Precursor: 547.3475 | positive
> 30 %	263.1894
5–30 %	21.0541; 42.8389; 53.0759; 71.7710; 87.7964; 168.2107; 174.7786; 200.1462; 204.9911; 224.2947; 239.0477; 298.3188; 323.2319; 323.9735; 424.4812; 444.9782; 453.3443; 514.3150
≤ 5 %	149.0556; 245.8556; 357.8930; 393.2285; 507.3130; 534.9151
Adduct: [2M+Na]+
Formula: C14H22N4O
Smiles: CCn1nncc1C(=O)N(CC1CCC1)CC1CC1
Instrument: Bruker timsTOF Pro 2
Collision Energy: 20 eV
Ccs: 234.6
